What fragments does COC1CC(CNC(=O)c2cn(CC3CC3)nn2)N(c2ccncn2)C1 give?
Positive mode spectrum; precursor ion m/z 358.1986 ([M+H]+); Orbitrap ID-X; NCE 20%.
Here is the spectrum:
mass 133.0647 int 3, mass 150.0912 int 8, mass 192.1131 int 75, mass 209.0896 int 9, mass 358.1980 int 100.
